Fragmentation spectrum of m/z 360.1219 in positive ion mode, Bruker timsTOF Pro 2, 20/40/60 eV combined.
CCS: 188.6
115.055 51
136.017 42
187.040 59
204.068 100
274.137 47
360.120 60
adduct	[M+Na]+
candidate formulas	C15H22F3NO2S (+1.0 ppm), C20H19NO4 (+3.8 ppm), C10H21Cl2N9 (+8.8 ppm); 55 CHNOPSFCl formulas within 10 ppm
formula	C20H19NO4
smiles	COc1cccc(C2CC(O)CN2C(=O)c2cc3ccccc3o2)c1
